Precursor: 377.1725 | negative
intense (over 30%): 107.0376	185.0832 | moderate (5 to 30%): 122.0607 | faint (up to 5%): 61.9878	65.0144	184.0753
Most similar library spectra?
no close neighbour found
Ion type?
[M-H]-
Possible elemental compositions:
C17H26ClF3N4 (-0.1 ppm), C18H32FO3PS (+1.0 ppm), C20H22N6O2 (-1.7 ppm), C15H22F4N6O (+1.7 ppm), C15H25F3N6S (-4.2 ppm); 44 CHNOPSFCl formulas within 5 ppm
Neutral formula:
C20H22N6O2
Which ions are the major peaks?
185.0832 C10H9N4-, 122.0607 C7H8NO-, 107.0376 C6H5NO-
Structure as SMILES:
COc1ccccc1NC(=O)NCCn1nc(-c2cnccn2)cc1C1CC1
Which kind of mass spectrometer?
Orbitrap ID-X, MSn scans merged into one pseudo-MS2
Energy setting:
merged NCE 20/30/40/60
